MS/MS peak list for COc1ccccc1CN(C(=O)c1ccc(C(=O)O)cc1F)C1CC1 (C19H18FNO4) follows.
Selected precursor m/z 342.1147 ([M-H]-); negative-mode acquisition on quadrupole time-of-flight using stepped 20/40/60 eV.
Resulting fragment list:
m/z=342.114; rel=60
m/z=298.125; rel=54
m/z=278.118; rel=16
m/z=263.095; rel=100
m/z=248.108; rel=3
m/z=236.071; rel=4
m/z=234.055; rel=6
m/z=222.056; rel=27
m/z=208.053; rel=4
m/z=207.069; rel=10
m/z=195.082; rel=6
m/z=193.065; rel=12
m/z=180.058; rel=10
m/z=172.076; rel=3
m/z=160.076; rel=3
m/z=95.029; rel=8
Ion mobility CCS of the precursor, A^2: 208.6
